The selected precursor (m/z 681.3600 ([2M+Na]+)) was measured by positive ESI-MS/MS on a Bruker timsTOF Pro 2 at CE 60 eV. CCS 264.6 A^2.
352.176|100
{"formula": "C17H23N5O2"}
